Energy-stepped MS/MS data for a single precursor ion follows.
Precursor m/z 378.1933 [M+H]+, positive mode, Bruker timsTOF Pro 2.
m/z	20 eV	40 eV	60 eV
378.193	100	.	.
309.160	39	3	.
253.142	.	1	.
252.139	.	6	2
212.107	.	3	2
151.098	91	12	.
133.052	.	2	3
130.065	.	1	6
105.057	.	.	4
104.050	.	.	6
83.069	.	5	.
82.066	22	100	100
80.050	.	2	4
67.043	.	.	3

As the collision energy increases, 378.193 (C21H24N5O2+) gives way to 82.066 (C5H8N+) as the dominant ion.
Formula: C21H23N5O2
Smiles: Cc1cccc(Oc2ccc(NC(=O)CN3CCC(n4cncn4)C3)cc2)c1
